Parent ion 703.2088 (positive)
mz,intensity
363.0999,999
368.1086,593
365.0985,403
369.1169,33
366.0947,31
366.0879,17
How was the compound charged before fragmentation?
[2M+Na]+
State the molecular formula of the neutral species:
C18H17ClN4O
MS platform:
Bruker timsTOF Pro 2
Collision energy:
stepped 20/40/60 eV
Collision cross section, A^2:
264.9
